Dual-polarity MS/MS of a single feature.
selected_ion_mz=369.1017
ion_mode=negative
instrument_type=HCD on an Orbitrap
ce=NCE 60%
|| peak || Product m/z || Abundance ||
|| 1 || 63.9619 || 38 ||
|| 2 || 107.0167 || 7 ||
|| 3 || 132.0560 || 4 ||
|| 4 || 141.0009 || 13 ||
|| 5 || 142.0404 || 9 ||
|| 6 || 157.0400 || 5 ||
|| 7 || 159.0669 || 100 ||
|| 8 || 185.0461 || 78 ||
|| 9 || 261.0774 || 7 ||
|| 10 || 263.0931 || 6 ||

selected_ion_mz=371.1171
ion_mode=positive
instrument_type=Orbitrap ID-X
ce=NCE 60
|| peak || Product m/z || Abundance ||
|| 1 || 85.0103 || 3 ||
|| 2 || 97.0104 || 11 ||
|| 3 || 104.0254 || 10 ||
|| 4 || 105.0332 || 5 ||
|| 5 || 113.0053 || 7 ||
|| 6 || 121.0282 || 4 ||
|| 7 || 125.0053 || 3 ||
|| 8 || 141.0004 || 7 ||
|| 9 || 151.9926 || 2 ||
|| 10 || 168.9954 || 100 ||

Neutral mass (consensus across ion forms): 370.1090 from 369.1017 as [M-H]-, 370.1098 from 371.1171 as [M+H]+
FORMULA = C18H18N4O3S
FRAGMENTS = from the [M+H]+ precursor, 168.9954 C7H5O3S+; 141.0004 C6H5O2S+; 113.0053 C5H5OS+; 105.0332 C7H5O+; 97.0104 C5H5S+
SMILES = O=S(=O)(c1ccccc1C(=O)Nc1cccc(-c2ncn[nH]2)c1)C(C)C
